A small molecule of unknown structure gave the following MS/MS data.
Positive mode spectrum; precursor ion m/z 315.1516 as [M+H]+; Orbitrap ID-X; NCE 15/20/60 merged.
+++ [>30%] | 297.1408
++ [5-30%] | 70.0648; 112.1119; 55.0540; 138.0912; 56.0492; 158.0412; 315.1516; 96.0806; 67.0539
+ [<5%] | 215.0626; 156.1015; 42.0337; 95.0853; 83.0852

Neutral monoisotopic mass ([M+H]+): 315.1516 - 1.0073 = 314.1443 Da
Q: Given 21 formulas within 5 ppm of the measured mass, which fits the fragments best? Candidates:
C15H20F2N2O3 +0.4 ppm, 100%
C8H20F2N8OS -1.8 ppm, 94%
C10H18N8O4 -2.5 ppm, 96%
C18H19FN2O2 +4.0 ppm, 94%
The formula C15H20F2N2O3 best accounts for the observed fragments, at +0.4 ppm and RDBE 6.
Reading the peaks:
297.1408 C15H19F2N2O2+, loss of water (H2O)
138.0912 C8H12NO+, loss of C7H9F2NO2
112.1119 C7H14N+, loss of C8H7F2NO3
70.0648 C4H8N+, loss of C11H13F2NO3
55.0540 C4H7+, loss of C11H14F2N2O3
Give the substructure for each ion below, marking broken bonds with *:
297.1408 *C1(CC)CCN(C(=O)Nc2cc(F)c(F)cc2OC)CC1
138.0912 *C(=O)N1CCC(*)(CC)CC1
112.1119 *N1CCC(*)(CC)CC1
Answer: C15H20F2N2O3, CCC1(O)CCN(C(=O)Nc2cc(F)c(F)cc2OC)CC1
